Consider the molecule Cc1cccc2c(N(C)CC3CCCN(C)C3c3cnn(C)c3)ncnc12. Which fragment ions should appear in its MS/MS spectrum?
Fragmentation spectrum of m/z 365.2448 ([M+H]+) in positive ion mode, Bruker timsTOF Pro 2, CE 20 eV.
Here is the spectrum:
strong (>30%): 186.1033 192.1502 365.2454
medium (5-30%): 145.0765 178.1347 334.2022
weak (<5%): 135.0928 174.1035
Ion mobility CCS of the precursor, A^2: 190.3
